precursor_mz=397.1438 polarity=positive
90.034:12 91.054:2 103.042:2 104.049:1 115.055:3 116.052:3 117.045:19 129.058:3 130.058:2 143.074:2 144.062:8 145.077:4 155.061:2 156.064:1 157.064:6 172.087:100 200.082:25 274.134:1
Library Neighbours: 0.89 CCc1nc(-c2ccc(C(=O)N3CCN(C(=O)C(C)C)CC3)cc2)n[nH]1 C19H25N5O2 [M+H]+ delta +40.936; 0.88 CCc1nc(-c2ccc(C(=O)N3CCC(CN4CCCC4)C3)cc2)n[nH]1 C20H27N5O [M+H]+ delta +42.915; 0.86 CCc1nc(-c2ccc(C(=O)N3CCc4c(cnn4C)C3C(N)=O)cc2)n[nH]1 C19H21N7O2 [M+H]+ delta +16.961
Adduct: [M+H]+
Candidate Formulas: C16H29O7PS (-1.6 ppm), C21H21ClN4O2 (+3.1 ppm), C16H26F2N2O3S2 (+3.1 ppm), C11H27ClF2N6OS2 (+5.3 ppm); 161 CHNOPSFCl formulas within 10 ppm
Formula: C21H21ClN4O2
Fragments: 200.082 C11H10N3O+; 172.087 C10H10N3+; 129.058 C9H7N+; 90.034 C6H4N+
Groups: amide, benzene ring, morpholine, aryl chloride
Smiles: CCc1nc(-c2ccc(C(=O)N3CCOC(c4ccccc4Cl)C3)cc2)n[nH]1
Instrument: Bruker timsTOF Pro 2
Collision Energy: 60 eV
Ccs: 198.8
